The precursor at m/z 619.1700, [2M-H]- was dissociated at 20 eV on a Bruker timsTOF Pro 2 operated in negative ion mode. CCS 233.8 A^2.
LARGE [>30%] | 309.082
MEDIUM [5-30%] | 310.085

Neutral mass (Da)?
310.0888
Which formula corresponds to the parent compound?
C16H14N4OS
What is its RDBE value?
12
